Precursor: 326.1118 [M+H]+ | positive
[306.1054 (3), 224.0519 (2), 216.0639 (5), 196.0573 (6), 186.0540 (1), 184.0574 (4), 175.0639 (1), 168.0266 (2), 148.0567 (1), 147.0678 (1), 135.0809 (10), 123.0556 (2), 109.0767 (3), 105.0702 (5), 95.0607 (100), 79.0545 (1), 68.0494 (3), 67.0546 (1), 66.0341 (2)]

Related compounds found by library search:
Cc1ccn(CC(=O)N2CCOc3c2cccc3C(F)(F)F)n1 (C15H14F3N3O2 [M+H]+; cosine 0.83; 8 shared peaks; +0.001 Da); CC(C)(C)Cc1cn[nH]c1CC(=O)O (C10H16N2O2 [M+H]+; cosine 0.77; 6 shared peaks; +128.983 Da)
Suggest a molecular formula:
C15H14F3N3O2
Structure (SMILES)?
Cc1ccn(CC(=O)N2CCOc3ccc(C(F)(F)F)cc32)n1
Compound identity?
2-(3-methyl-1H-pyrazol-1-yl)-1-[6-(trifluoromethyl)-3,4-dihydro-2H-1,4-benzoxazin-4-yl]ethan-1-one
Which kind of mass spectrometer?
Bruker timsTOF Pro 2
Which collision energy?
40 eV
CCS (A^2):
170.3
